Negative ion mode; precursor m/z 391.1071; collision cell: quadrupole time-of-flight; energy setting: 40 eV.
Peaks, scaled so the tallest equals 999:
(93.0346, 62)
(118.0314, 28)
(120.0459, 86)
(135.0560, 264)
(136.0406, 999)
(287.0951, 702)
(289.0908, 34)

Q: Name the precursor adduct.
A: [M+HCOO]-
Q: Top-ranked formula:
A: C18H19ClN2O3
Q: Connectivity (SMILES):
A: C(CNC(=O)COc1ccc(C(N)=O)cc1)Cc1ccc(Cl)cc1
